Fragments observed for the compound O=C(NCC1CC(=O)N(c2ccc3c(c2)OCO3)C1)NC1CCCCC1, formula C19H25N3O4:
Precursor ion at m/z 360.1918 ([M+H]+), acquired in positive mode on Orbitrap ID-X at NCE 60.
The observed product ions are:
# Major (30-100%)
98.060 [C5H8NO+]; 137.047 [C7H7NO2+]
# Moderate (5-30%)
55.018 [C3H3O+]; 55.054 [C4H7+]; 83.085 [C6H11+]; 138.055 [C7H8NO2+]; 148.076 [C9H10NO+]; 150.055 [C8H8NO2+]; 160.076 [C10H10NO+]; 188.071 [C11H10NO2+]; 218.081 [C12H12NO3+]; 235.108 [C12H15N2O3+]
